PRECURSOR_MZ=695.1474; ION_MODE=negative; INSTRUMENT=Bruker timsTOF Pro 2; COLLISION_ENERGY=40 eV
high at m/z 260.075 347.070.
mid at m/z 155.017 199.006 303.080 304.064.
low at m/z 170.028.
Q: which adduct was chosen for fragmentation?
[2M-H]-
What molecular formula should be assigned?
C16H16N2O5S
Label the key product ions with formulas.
199.006 C8H7O4S-, 155.017 C7H7O2S-
Name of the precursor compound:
3-{[carbamoyl(phenyl)methyl]sulfamoyl}-2-methylbenzoic acid
Structure, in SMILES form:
Cc1c(C(=O)O)cccc1S(=O)(=O)NC(C(N)=O)c1ccccc1
